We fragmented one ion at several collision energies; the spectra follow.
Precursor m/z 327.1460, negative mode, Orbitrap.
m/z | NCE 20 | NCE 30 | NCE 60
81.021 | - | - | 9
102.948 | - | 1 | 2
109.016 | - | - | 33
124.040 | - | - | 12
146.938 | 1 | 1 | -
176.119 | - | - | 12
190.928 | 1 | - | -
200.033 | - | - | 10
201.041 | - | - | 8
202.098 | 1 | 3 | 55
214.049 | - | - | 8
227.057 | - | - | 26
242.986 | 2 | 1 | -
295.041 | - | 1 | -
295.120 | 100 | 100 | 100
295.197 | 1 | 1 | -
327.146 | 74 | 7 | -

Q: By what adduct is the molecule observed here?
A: [M-H]-
Q: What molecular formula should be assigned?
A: C17H20N4O3
Q: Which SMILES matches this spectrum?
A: COc1cc[nH]c(=O)c1C(=O)Nc1cc(C2CC3CCC2C3)[nH]n1
Q: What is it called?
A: N-(5-{bicyclo[2.2.1]heptan-2-yl}-1H-pyrazol-3-yl)-4-methoxy-2-oxo-1,2-dihydropyridine-3-carboxamide
